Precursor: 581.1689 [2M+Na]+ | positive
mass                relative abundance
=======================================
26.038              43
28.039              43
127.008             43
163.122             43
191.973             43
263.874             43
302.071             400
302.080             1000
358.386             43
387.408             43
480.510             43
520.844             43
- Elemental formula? C12H14ClN5O
- Composition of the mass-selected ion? C24H28Cl2N10NaO2+
- MS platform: Bruker timsTOF Pro 2
- Energy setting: 20 eV
- Collision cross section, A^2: 223.2
